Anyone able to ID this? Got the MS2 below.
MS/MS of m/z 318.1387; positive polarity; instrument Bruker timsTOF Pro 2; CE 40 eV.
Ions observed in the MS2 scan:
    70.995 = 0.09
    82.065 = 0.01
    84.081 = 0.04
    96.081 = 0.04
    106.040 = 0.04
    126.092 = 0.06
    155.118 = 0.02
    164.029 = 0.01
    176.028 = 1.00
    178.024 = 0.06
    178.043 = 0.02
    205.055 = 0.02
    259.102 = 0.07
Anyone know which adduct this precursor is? [M+H]+
Give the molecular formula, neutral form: C15H19N5OS
2D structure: CC(=O)NC1CCCN(Cc2csc(-c3ncccn3)n2)C1
Name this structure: N-(1-{[2-(pyrimidin-2-yl)-1,3-thiazol-4-yl]methyl}piperidin-3-yl)acetamide
